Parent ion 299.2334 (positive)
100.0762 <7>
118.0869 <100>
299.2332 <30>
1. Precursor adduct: [M+H]+
2. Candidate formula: C16H30N2O3
3. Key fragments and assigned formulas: 118.0869 C5H12NO2+; 100.0762 C5H10NO+
4. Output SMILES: CC(C)C1CCCC(NC(=O)N2CC(O)CC2CO)CC1
5. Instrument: Bruker timsTOF Pro 2
6. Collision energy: 20 eV
7. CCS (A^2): 181.2
